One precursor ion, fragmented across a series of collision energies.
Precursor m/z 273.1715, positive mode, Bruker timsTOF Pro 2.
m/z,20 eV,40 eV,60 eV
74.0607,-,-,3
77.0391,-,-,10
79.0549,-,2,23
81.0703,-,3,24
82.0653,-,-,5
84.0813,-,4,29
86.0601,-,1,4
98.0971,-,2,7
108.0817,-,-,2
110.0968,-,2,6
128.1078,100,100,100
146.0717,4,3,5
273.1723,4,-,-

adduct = [M+H]+
fragments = 128.1078 C7H14NO+; 84.0813 C5H10N+; 81.0703 C6H9+; 79.0549 C6H7+
formula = C15H20N4O
smiles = OCC1CCCCN1Cc1nncn1-c1ccccc1
name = [(2R)-1-[(4-phenyl-4H-1,2,4-triazol-3-yl)methyl]piperidin-2-yl]methanol
